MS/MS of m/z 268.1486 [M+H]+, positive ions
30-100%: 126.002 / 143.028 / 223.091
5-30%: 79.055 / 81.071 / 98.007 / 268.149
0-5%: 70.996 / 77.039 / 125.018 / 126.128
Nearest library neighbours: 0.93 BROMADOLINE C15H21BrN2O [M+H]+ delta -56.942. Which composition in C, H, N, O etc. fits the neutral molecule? C13H21N3OS. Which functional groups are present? amide, tertiary amine. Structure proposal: Cc1cc(C(=O)NC2CCC(N(C)C)CC2)ns1. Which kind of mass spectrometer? Bruker timsTOF Pro 2. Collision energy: 20/40/60 eV combined. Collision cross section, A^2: 173.1.
